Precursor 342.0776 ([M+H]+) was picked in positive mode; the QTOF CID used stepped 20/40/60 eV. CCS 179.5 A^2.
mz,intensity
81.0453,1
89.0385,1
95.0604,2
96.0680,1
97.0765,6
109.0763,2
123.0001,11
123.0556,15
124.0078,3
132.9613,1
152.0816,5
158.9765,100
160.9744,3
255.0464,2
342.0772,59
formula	C15H17Cl2N3O2
smiles	Cc1cc(C(=O)N(CCO)Cc2ccc(Cl)c(Cl)c2)n(C)n1
name	N-[(3,4-dichlorophenyl)methyl]-N-(2-hydroxyethyl)-1,3-dimethyl-1H-pyrazole-5-carboxamide
